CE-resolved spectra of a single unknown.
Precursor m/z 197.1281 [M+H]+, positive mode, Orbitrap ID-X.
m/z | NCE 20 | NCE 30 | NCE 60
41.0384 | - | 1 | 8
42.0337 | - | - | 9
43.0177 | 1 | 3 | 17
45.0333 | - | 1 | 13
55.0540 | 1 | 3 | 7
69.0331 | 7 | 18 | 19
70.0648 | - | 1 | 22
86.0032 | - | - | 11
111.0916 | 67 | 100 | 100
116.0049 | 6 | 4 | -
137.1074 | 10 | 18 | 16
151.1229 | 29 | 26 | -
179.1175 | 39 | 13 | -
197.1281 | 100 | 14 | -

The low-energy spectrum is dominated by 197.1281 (C10H17N2O2+), the high-energy spectrum by 111.0916 (C6H11N2+).
State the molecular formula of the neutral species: C10H16N2O2. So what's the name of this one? 3-(3,4,5-Trimethyl-pyrazol-1-yl)-butyric acid. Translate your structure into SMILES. Cc1nn(C(C)CC(=O)O)c(C)c1C.
